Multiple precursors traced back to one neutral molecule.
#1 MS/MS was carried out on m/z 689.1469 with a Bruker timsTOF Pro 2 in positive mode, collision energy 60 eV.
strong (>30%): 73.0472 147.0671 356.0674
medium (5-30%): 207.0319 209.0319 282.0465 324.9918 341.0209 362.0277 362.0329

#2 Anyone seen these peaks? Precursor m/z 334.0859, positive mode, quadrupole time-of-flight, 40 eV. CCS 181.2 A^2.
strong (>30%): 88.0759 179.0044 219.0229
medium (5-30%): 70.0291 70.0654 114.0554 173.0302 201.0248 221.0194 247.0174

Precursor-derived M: 333.0788 from 689.1469 as [2M+Na]+; 333.0786 from 334.0859 as [M+H]+.
Question: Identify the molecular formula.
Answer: C15H15N3O4S
Question: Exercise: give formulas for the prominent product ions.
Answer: from the [M+H]+ precursor, 247.0174 C11H7N2O3S+, 219.0229 C10H7N2O2S+, 201.0248 C11H7NOS+, 179.0044 C8H5NO2S+, 88.0759 C4H10NO+
Question: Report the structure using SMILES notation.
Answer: c1(CC(=O)N2CCOCC2)nc(-c2ccc([N+](=O)[O-])cc2)cs1
